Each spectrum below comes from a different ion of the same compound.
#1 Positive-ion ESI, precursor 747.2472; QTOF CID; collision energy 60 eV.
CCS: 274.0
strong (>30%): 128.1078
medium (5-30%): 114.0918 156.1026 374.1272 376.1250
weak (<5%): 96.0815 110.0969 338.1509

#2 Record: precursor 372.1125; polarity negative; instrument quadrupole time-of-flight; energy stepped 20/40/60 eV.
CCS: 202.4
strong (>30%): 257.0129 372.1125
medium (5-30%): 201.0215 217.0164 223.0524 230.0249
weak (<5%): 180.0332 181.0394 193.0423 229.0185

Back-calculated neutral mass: 373.1200 from 747.2472 as [2M+H]+; 373.1198 from 372.1125 as [M-H]-.
Formula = C19H20ClN3O3
Fragments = from the [2M+H]+ precursor, 374.1272 C19H21ClN3O3+; 156.1026 C8H14NO2+; 128.1078 C7H14NO+; 114.0918 C6H12NO+
Smiles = Cc1cc(Cl)c2c(c1)c(=O)c(C#N)cn2CC(=O)N1CC(C)OC(C)C1
